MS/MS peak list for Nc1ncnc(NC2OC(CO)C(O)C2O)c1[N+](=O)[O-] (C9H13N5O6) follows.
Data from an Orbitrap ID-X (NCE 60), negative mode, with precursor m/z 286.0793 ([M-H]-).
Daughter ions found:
{"peak_list": [[154.037, 47, "C4H4N5O2-"], [138.041, 21], [127.026, 52], [111.031, 59, "C3H3N4O-"], [107.036, 21, "C4H3N4-"], [93.020, 100, "C3HN4-"], [92.025, 37, "C4H2N3-"], [85.004, 26], [80.025, 23, "C3H2N3-"], [69.009, 30], [68.025, 39], [41.998, 48, "CNO-"]]}
